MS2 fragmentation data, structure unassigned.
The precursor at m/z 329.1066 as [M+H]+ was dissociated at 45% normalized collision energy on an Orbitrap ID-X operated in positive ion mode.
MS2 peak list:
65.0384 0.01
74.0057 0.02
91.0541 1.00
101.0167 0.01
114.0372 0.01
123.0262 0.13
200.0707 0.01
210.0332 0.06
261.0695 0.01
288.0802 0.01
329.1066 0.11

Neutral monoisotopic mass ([M+H]+): 329.1066 - 1.0073 = 328.0993 Da
Of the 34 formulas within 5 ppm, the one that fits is C16H16N4O2S (-0.2 ppm, RDBE 11).
So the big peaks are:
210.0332 C8H8N3O2S+, loss of C8H9N
91.0541 C7H7+, loss of C9H10N4O2S; benzyl/tropylium
So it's Cc1nsc(N2CC3C(=O)N(Cc4ccccc4)C(=O)C3C2)n1, which fits C16H16N4O2S.
